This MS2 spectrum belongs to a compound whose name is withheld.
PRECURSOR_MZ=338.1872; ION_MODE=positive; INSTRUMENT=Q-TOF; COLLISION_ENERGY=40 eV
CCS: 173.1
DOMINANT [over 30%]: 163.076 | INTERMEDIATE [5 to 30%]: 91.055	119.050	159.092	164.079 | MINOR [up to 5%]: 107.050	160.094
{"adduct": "[M+H]+", "neutral_mass": "337.1790", "diagnostic_ions": "91.055 = benzyl/tropylium", "formula": "C20H23N3O2", "groups": "secondary amine; benzene ring; imidazole", "smiles": "CCn1c(CNC(C)c2ccc3c(c2)OCCO3)nc2ccccc21"}
